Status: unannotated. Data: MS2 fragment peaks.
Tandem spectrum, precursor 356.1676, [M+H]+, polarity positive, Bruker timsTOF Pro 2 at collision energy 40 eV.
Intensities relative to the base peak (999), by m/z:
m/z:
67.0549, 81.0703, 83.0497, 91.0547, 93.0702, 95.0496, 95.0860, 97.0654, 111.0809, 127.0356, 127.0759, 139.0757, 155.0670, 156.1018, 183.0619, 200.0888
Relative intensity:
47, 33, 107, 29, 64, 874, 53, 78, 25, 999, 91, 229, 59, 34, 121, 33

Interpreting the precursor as [M+H]+ gives M = 356.1676 - 1.0073, i.e. 355.1603 Da.
Of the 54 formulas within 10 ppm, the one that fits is C18H23F2NO4 (+2.3 ppm, RDBE 7).
Fragment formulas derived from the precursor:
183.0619 C10H9F2O+, loss of C8H15NO3
139.0757 C8H11O2+, loss of C10H13F2NO2
127.0356 C7H5F2+, loss of C11H19NO4
95.0496 C6H7O+, loss of C12H17F2NO3
83.0497 C5H7O+, loss of C13H17F2NO3
Bond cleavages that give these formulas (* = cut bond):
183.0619 *C(=O)CCCc1c(F)cccc1F
139.0757 *CC(C(*)=O)C1CCOCC1
127.0356 *Cc1c(F)cccc1F
95.0496 *C(*)C1CCOCC1
Answer: 3-[4-(2,6-difluorophenyl)butanamido]-2-(oxan-4-yl)propanoic acid; C18H23F2NO4; O=C(CCCc1c(F)cccc1F)NCC(C(=O)O)C1CCOCC1
